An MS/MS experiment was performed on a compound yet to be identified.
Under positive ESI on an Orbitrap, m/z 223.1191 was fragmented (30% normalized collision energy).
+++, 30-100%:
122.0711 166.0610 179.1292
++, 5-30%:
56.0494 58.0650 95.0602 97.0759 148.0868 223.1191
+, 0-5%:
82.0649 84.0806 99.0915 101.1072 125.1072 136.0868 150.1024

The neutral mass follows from [M+H]+ as 223.1191 - 1.0073 = 222.1118 Da.
Accurate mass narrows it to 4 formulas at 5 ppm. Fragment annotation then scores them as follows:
C10H14N4O2 +0.7 ppm, 100%
C10H22OS2 +2.8 ppm, 0%
C7H15FN4O3 -4.5 ppm, 24%
C5H15ClN8 +4.5 ppm, 23%
Unlike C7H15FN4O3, C10H14N4O2 can explain m/z 179.1292, namely as C9H15N4+.
C10H14N4O2 was retained as the molecular formula: +0.7 ppm, RDBE 6, best fragment agreement.
Key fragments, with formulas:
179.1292 C9H15N4+, loss of carbon dioxide (CO2)
166.0610 C7H8N3O2+, loss of C3H7N
148.0868 C8H10N3+, loss of C2H5NO2
136.0868 C7H10N3+, loss of C3H5NO2
122.0711 C6H8N3+, loss of C4H7NO2
97.0759 C5H9N2+, loss of C5H6N2O2
84.0806 C5H10N+, loss of C5H5N3O2
58.0650 C3H8N+, loss of C7H7N3O2
56.0494 C3H6N+, loss of C7H9N3O2
So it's CN1CCN(c2cnc(C(=O)O)cn2)CC1, which fits C10H14N4O2.
